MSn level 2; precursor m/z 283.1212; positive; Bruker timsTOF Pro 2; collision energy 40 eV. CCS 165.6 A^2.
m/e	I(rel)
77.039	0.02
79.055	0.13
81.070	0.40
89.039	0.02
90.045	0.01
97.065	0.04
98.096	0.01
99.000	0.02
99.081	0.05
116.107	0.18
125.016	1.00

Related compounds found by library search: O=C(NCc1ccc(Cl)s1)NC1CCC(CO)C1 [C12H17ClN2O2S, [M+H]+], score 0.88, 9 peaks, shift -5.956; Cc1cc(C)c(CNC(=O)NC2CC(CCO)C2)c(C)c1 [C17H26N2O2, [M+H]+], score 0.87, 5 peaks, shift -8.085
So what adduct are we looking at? [M+H]+
exact_mass_neutral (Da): 282.1135
Candidate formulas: C14H19ClN2O2 (+1.5 ppm), C9H20Cl2N6 (+4.5 ppm), C10H12F2N8 (-4.9 ppm); 27 CHNOPSFCl formulas within 10 ppm
Which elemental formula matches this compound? C14H19ClN2O2
Elemental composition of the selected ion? C14H20ClN2O2+
Sum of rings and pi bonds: 6
Annotated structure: O=C(NCc1cccc(Cl)c1)NCC1CCCOC1
